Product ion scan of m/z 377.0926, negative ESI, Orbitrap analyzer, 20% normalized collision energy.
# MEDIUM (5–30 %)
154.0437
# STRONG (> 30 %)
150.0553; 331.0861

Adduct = [M+HCOO]-
Neutral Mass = 332.0943
Formula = C15H16N4O3S
Neutral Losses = CH2O2 (formic acid from the adduct) to 331.0861
Smiles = c1cc(NC(=O)Nc2c3c(nn2C)CSC3)ccc1C(=O)OC
